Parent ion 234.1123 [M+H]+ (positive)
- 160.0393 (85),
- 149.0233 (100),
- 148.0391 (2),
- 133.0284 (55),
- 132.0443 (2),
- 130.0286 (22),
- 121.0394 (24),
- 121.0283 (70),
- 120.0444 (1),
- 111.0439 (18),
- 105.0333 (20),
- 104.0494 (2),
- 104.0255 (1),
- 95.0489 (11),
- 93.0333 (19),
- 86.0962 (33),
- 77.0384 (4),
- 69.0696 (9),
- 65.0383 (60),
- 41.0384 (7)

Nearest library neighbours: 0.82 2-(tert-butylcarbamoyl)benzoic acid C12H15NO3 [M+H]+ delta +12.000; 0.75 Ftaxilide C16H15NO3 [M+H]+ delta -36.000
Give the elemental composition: C13H15NO3
Characteristic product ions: 105.0333 = benzoyl
Structural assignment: C1CCCN(C(=O)c2ccccc2C(=O)O)C1
MS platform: Orbitrap ID-X
Collision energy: NCE 60%
